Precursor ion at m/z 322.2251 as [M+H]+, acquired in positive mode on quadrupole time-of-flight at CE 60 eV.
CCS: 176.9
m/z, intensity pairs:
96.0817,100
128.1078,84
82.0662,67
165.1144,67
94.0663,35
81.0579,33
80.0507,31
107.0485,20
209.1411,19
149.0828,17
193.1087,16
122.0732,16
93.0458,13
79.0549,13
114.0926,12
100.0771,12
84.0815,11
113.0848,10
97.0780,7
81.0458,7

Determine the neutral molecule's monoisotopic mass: 321.2165. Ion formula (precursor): C16H28N5O2+. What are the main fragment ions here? 209.1411 C10H17N4O+; 165.1144 C8H13N4+; 128.1078 C7H14NO+; 96.0817 C6H10N+; 94.0663 C6H8N+; 82.0662 C5H8N+; 81.0579 C5H7N+; 80.0507 C5H6N+. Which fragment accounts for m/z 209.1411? C10H17N4O+. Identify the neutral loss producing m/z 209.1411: C6H11NO. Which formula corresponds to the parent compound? C16H27N5O2. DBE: 6. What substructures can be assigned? methoxy; tertiary amine; aniline nitrogen; morpholine; pyrrolidine; pyrimidine. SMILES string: COC1CC(CN(C)c2ccnc(N3CCOCC3)n2)N(C)C1.
